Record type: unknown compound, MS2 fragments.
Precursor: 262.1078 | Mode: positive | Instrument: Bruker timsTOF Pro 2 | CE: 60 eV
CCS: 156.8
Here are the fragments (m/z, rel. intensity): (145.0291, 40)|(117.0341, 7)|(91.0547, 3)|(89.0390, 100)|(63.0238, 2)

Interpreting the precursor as [M+H]+ gives M = 262.1078 - 1.0073, i.e. 261.1005 Da.
Of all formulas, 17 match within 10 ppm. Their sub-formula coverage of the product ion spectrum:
C7H15N7O2S -1.0 ppm, 100%
C14H15NO4 +1.6 ppm, 100%
C8H16N5O3P +5.5 ppm, 95%
C7H12FN7O3 +7.5 ppm, 100%
Parsimony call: C14H15NO4 (+1.6 ppm, RDBE 8) beats C7H15N7O2S, which covers the fragments equally but needs more heteroatom kinds.
Can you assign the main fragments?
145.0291 C9H5O2+, loss of C5H11NO2
117.0341 C8H5O+, loss of C6H11NO3
91.0547 C7H7+, loss of C7H9NO4
89.0390 C7H5+, loss of C7H11NO4
Explained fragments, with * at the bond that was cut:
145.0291 *C(=O)c1coc2ccccc12
117.0341 *c1coc2ccccc12
Confirmed: CC(CCC(=O)O)NC(=O)c1coc2ccccc12 (C14H15NO4).
